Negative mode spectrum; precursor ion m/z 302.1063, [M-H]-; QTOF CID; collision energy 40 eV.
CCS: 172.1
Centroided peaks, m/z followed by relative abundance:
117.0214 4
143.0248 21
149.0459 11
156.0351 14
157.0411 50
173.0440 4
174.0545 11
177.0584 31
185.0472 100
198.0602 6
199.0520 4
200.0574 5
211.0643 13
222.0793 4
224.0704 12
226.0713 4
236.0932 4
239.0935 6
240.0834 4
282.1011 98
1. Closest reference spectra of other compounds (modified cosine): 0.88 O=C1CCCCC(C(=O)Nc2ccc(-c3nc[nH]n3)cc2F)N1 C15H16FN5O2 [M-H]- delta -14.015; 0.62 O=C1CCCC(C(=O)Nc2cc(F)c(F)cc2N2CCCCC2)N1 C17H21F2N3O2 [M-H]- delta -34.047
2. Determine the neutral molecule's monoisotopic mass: 303.1132
3. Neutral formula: C14H14FN5O2
4. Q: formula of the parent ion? C14H13FN5O2-
5. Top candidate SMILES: O=C1CCCC(C(=O)Nc2ccc(-c3nc[nH]n3)cc2F)N1
